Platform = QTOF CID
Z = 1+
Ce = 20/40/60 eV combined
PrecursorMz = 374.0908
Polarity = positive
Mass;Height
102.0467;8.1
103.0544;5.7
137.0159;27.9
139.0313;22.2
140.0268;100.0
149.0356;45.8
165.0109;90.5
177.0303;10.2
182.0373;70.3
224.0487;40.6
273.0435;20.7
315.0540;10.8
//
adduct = [M+H]+
candidate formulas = C18H16ClN3O4 (+1.6 ppm), C13H22ClF2N3OS2 (-6.9 ppm), C10H21FN5O3PS2 (+7.4 ppm); 136 CHNOPSFCl formulas within 10 ppm
formula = C18H16ClN3O4
precursor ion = C18H17ClN3O4+
fragments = 182.0373 C9H9ClNO+; 165.0109 C9H6ClO+; 140.0268 C7H7ClN+
smiles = CC(=O)NC(CC(=O)Nc1ccc2oc(=O)[nH]c2c1)c1ccc(Cl)cc1
name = 3-(4-chlorophenyl)-3-acetamido-N-(2-oxo-2,3-dihydro-1,3-benzoxazol-5-yl)propanamide
